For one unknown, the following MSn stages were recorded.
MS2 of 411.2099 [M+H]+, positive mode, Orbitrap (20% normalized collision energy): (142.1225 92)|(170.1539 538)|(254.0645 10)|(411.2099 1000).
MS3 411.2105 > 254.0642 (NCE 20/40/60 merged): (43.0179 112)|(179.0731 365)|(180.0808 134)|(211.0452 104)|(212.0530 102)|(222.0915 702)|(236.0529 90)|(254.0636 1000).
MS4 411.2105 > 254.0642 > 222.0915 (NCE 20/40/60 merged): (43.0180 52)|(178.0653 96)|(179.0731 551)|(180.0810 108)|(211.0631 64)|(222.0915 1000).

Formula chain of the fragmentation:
C24H31N2O2S+ -(C9H19NO)-> C15H12NOS+ -(S)-> C15H12NO+
Which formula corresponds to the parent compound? C24H30N2O2S
Class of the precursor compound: Phenothiazines
What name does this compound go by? Piperacetazine
Which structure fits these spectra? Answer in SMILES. c1ccc2c(c1)Sc1ccc(C(C)=O)cc1N2CCCN1CCC(CCO)CC1
